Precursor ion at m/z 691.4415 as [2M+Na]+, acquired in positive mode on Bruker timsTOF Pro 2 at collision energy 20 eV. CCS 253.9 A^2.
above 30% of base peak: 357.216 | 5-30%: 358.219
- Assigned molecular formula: C19H30N2O3
- Top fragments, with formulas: 357.216 C19H30N2NaO3+
- Double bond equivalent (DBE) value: 6
